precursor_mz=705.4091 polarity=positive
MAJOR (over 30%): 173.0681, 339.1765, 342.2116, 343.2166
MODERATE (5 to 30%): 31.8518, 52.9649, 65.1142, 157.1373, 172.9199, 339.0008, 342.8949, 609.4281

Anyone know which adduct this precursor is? [2M+Na]+
What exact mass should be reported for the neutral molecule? 341.2103
So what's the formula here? C20H27N3O2
Assign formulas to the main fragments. 173.0681 C8H10N2NaO+
In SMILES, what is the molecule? CN(C)C(=O)c1ccc(CN2CCC(c3ccccc3)C(CO)C2)[nH]1
Title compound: 5-{[(3R,4R)-3-(hydroxymethyl)-4-phenylpiperidin-1-yl]methyl}-N,N-dimethyl-1H-pyrrole-2-carboxamide
Instrument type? Bruker timsTOF Pro 2
CE: stepped 20/40/60 eV
CCS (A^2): 248.5
